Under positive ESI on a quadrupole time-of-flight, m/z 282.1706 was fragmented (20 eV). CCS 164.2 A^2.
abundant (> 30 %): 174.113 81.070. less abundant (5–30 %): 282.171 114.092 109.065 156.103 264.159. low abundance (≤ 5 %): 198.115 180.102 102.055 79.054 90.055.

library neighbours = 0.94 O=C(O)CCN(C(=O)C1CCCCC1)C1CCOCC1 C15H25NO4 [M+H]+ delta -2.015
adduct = [M+H]+
formula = C15H23NO4
fragments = 174.113 C8H16NO3+, 114.092 C6H12NO+, 81.070 C6H9+
rdbe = 5
smiles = O=C(O)CCN(C(=O)C1CC=CCC1)C1CCOCC1
